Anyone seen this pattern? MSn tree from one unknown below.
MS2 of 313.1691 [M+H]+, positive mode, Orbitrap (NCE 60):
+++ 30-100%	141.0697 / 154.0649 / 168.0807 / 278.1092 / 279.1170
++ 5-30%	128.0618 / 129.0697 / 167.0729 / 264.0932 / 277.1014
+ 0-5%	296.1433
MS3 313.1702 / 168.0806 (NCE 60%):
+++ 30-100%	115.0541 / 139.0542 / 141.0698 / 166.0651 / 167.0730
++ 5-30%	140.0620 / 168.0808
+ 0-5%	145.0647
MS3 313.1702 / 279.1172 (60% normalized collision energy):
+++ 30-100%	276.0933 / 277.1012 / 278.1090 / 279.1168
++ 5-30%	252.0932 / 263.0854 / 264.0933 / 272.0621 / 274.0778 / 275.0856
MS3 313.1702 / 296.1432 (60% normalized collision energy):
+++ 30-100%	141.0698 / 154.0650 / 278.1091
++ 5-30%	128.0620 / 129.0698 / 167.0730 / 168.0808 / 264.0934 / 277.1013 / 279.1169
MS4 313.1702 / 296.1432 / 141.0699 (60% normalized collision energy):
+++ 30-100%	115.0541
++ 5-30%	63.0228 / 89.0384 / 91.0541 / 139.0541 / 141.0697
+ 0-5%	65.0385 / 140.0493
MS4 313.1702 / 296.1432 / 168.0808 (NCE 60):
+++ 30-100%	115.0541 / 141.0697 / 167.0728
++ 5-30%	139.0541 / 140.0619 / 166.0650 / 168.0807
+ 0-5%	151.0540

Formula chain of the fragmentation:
C22H21N2+, minus C10H11N gives C12H10N+
C22H21N2+, minus H6N2 gives C22H15+
C22H21N2+, minus H3N gives C22H18N+, minus C11H9N gives C11H9+
C22H21N2+, minus H3N gives C22H18N+, minus C10H8 gives C12H10N+
1. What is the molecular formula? C22H20N2
2. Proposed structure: NC(c1ccc2ccccc2c1)C(N)c1ccc2ccccc2c1
